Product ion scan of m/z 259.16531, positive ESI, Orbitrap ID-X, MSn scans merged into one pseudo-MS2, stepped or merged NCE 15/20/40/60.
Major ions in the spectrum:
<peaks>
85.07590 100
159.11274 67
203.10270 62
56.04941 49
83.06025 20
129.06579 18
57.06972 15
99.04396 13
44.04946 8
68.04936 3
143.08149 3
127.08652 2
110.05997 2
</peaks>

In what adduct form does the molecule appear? [M+H]+
Molecule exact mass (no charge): 258.1580
Give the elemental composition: C12H22N2O4
Write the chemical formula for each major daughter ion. 203.10270 C8H15N2O4+, 159.11274 C7H15N2O2+, 129.06579 C5H9N2O2+, 99.04396 C5H7O2+, 85.07590 C4H9N2+, 83.06025 C4H7N2+, 57.06972 C4H9+, 56.04941 C3H6N+
Q: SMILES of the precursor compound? COC(=O)CC1CN(C(=O)OC(C)(C)C)CCN1
